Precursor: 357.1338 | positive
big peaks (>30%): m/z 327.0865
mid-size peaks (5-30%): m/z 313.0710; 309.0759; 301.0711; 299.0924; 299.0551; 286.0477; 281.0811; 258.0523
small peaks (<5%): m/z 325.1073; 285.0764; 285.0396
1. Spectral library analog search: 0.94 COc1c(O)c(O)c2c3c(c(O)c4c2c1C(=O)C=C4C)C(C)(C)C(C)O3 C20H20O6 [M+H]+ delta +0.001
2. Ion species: [M+H]+
3. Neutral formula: C20H20O6
4. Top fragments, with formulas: 327.0865 C18H15O6+, 313.0710 C17H13O6+, 299.0924 C17H15O5+, 299.0551 C16H11O6+, 286.0477 C15H10O6+
5. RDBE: 11
6. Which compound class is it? Benzenoids > Phenalenes > Phenalenones
7. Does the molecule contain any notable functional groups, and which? ketone, phenol, methoxy, benzene ring
8. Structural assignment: COC1=C(O)c2c(O)c3c(c4c(C)cc(O)c(c24)C1=O)OC(C)C3(C)C
9. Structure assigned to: (+/-)-Deoxyherqueinone
10. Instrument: Orbitrap ID-X
11. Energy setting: NCE 60%
